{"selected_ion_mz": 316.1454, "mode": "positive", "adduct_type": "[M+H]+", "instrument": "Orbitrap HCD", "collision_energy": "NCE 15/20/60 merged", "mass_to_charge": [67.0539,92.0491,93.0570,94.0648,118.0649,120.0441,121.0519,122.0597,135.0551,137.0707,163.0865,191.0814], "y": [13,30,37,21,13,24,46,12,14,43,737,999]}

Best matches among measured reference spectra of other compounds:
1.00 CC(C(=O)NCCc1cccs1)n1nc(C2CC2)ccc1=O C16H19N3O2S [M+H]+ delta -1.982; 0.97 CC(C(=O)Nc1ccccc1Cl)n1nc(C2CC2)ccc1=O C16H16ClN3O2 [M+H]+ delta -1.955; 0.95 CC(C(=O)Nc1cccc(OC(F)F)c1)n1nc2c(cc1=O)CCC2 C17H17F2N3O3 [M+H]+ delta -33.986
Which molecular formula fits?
C17H18FN3O2
Elemental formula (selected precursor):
C17H19FN3O2+
Fragmentation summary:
191.0814 C10H11N2O2+, 163.0865 C9H11N2O+, 137.0707 C7H9N2O+, 121.0519 C7H7NO+
Q: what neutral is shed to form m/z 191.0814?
C7H8FN
Give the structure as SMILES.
CC(C(=O)NCc1ccccc1F)n1nc(C2CC2)ccc1=O
